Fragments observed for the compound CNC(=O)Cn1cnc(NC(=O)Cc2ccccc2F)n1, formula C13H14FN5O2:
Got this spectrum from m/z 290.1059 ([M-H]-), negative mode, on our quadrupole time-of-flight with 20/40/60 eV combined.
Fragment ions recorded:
89.040(3) C7H5-
109.015(8) C3HN4O-
109.046(77) C7H6F-
123.031(23) C4H3N4O-
132.046(100) C8H6NO-
135.024(3)
135.026(5) C8H4FO-
157.041(58)
177.045(7)
180.053(100) C6H6N5O2-
199.061(10) C10H7N4O-
213.077(7) C11H9N4O-
270.099(60) C13H12N5O2-
290.105(29) C13H13FN5O2-
